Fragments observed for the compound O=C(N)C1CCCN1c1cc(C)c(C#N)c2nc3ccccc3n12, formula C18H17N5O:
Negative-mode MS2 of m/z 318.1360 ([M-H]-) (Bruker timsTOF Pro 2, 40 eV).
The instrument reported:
large: m/z 156.057 206.072 221.083
medium: m/z 180.056 247.101
small: m/z 220.087 222.082 318.138
CCS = 181.3
